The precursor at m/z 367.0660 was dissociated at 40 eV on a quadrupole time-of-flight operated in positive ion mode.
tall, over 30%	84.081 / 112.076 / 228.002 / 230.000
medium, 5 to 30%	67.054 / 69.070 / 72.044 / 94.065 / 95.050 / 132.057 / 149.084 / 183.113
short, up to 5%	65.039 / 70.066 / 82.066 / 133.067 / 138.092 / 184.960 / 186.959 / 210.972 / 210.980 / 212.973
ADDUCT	[M+H]+
NEUTRAL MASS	366.0579
PRECURSOR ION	C16H20BrN2O3+
FRAGMENTS	228.002 C9H11BrNO+, 132.057 C9H8O+, 112.076 C6H10NO+, 95.050 C6H7O+, 84.081 C5H10N+, 72.044 C3H6NO+, 69.070 C5H9+, 67.054 C5H7+
FORMULA	C16H19BrN2O3
RDBE	8
GROUPS	amide; lactam; benzene ring; aryl bromide
NAME	7-(7-bromo-2,3,4,5-tetrahydro-1,4-benzoxazepine-4-carbonyl)azepan-2-one
SMILES	O=C1CCCCC(C(=O)N2CCOc3ccc(Br)cc3C2)N1
